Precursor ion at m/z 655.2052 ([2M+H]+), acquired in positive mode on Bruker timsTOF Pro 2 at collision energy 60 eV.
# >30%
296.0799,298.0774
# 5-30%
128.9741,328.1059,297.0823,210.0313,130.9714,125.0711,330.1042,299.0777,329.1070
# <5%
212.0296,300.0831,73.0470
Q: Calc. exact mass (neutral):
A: 327.0986
Q: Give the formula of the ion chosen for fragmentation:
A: C28H37Cl2N6O8+
Q: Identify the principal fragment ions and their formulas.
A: 328.1059 C14H19ClN3O4+, 296.0799 C13H15ClN3O3+, 210.0313 C10H9ClNO2+, 128.9741 C5H2ClO2+, 125.0711 C6H9N2O+
Q: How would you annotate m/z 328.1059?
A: C14H19ClN3O4+
Q: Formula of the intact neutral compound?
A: C14H18ClN3O4
Q: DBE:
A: 7
Q: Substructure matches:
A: amide, methoxy, urea, piperidine, furan, aryl chloride
Q: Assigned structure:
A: COCCN1C(=O)NC2CN(C(=O)c3ccoc3Cl)CCC21
